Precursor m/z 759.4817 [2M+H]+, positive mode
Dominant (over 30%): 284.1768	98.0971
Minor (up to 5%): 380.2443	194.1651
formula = C22H29N5O
fragments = 284.1768 C17H22N3O+; 98.0971 C6H12N+
smiles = Cc1n[nH]c(C)c1C1CCCCCN1C(=O)NCCc1c[nH]c2ccccc12
instrument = Bruker timsTOF Pro 2
collision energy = 40 eV
ccs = 272.9
